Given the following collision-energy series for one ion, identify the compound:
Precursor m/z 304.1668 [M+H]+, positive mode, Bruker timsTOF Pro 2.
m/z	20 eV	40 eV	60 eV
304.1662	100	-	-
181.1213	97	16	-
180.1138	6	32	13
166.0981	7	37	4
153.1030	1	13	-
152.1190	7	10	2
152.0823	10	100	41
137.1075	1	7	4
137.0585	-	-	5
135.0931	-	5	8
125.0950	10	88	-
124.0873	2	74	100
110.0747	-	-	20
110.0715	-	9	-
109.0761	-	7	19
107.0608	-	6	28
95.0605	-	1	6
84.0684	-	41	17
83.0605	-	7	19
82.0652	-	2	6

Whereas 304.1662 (C16H22N3O3+) is the most intense fragment under gentle conditions, 124.0873 (C6H10N3+) prevails under harsh ones.
1. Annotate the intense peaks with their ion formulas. 180.1138 C9H14N3O+; 166.0981 C8H12N3O+; 152.1190 C8H14N3+; 152.0823 C7H10N3O+; 125.0950 C8H13O+; 124.0873 C6H10N3+; 110.0747 C7H10O+; 109.0761 C6H9N2+
2. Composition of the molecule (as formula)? C16H21N3O3
3. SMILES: c1(C)c(NC(=O)C(C)Oc2ccc(OC)cc2)c(C)nn1C
